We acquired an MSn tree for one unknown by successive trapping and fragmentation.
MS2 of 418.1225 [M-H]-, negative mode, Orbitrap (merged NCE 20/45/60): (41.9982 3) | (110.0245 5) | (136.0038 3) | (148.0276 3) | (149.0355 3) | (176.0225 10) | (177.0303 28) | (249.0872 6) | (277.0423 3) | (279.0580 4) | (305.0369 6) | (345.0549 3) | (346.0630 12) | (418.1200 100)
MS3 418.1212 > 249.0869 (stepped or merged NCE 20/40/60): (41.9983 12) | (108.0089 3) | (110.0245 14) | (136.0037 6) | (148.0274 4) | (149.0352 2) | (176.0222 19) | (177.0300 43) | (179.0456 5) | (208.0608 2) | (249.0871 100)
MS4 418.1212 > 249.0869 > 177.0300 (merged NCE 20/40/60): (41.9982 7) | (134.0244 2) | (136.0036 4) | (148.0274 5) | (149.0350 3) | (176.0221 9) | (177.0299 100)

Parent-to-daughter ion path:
C20H18F2N3O5- -(C8H5F2NO)-> C12H13N2O4- -(C4H8O)-> C8H5N2O3-
Question: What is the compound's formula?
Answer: C20H19F2N3O5
Question: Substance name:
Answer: Dolutegravir
Question: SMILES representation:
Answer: CC1CCOC2Cn3cc(C(=O)NCc4ccc(F)cc4F)c(=O)c(O)c3C(=O)N12
